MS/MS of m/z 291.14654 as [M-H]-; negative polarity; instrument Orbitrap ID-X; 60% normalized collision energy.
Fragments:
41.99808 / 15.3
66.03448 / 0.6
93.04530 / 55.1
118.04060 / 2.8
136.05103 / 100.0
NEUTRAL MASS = 292.1535
PRECURSOR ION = C14H19N4O3-
FORMULA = C14H20N4O3
RDBE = 7
GROUPS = amide, urea, pyridine
SMILES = CC1(C)CC(NC(=O)Nc2ccc(C(N)=O)nc2)CCO1
